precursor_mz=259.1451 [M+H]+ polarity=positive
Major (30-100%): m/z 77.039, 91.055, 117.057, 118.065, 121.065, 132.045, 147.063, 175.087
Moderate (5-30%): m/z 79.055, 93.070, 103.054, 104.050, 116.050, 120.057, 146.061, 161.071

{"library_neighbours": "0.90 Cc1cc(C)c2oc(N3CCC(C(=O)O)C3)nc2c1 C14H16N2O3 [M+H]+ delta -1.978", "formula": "C15H18N2O2", "fragments": "175.087 C10H11N2O+, 118.065 C8H8N+, 77.039 C6H5+", "rdbe": "8", "smiles": "Cc1cc(C)c2oc(N3CC(O)C4(CC4)C3)nc2c1", "instrument": "Bruker timsTOF Pro 2", "collision_energy": "60 eV", "ccs": "163.2"}
